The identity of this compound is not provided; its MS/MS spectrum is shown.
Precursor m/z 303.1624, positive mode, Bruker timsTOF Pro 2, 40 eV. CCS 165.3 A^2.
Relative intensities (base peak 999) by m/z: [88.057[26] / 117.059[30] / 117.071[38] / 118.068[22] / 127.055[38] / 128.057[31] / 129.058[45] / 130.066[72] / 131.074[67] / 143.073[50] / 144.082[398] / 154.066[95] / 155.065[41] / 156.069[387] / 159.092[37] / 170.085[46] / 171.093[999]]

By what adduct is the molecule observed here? [M+H]+. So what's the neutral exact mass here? 302.1543. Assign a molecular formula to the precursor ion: C16H20FN4O+. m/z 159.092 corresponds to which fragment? C10H11N2+. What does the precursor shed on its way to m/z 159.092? C6H9FN2O. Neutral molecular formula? C16H19FN4O. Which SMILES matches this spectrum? Cc1ccccc1-n1nccc1CN1CC(F)CC1C(N)=O.
